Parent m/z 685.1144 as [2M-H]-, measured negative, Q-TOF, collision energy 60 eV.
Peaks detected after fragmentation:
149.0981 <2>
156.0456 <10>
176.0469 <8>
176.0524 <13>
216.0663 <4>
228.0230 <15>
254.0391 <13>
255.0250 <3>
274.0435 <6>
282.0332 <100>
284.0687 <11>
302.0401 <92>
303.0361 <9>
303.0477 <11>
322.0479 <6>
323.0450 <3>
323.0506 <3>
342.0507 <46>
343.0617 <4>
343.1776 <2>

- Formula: C14H12F3N3O2S
- State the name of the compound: N-(1,3-thiazol-2-yl)-4-(4,4,4-trifluorobutanamido)benzamide
- In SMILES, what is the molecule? O=C(CCC(F)(F)F)Nc1ccc(C(=O)Nc2nccs2)cc1
